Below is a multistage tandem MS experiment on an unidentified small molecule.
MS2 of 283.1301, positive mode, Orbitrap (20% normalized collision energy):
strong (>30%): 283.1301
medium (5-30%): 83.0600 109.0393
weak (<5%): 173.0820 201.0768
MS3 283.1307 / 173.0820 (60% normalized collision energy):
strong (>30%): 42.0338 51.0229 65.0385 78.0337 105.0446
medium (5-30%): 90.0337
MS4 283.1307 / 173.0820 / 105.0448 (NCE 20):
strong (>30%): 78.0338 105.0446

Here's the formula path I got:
C14H15N6O+, minus C5H6N2O gives C9H9N4+
So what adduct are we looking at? [M+H]+. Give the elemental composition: C14H14N6O. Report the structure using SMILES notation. Cc1nc(-c2cccc(NC(=O)c3cnn(C)c3)c2)n[nH]1.
